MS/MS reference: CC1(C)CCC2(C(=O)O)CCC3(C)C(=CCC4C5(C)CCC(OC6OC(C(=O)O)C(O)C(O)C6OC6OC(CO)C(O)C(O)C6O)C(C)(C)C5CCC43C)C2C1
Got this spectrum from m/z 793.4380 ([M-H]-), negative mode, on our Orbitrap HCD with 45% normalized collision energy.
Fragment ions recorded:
mz,intensity,formula
59.0136,76,C2H3O2-
71.0136,100,C3H3O2-
75.0085,51,C2H3O3-
85.0294,49,C4H5O2-
89.0243,56,C3H5O3-
95.0138,22,C5H3O2-
99.0087,76,C4H3O3-
101.0243,83,C4H5O3-
113.0244,80,C5H5O3-
119.0350,27,C4H7O4-
157.0144,23,C6H5O5-
455.3552,18,C30H47O3-
